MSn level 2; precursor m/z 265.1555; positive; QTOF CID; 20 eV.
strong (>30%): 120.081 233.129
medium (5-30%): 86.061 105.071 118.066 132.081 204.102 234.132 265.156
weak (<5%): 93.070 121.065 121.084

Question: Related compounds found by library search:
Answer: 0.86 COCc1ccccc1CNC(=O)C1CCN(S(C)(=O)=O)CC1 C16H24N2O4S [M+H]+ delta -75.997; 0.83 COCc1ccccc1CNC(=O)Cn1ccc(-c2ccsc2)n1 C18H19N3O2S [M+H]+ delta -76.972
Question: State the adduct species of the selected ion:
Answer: [M+H]+
Question: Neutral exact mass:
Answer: 264.1474
Question: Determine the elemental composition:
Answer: C14H20N2O3
Question: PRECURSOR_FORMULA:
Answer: C14H21N2O3+
Question: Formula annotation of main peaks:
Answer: 233.129 C13H17N2O2+, 204.102 C12H14NO2+, 132.081 C9H10N+, 121.065 C8H9O+, 120.081 C8H10N+, 118.066 C8H8N+, 105.071 C8H9+, 86.061 C4H8NO+
Question: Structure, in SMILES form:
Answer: COCc1ccccc1CNC(=O)C1CNCCO1
Question: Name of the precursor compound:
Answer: N-{[2-(methoxymethyl)phenyl]methyl}morpholine-2-carboxamide
